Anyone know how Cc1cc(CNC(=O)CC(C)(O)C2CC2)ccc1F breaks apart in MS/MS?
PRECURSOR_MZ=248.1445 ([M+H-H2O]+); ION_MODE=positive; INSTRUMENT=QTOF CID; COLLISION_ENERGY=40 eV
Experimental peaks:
High: 123.061 | Mid: 77.039, 103.055 | Low: 97.046
Collision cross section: 160.1
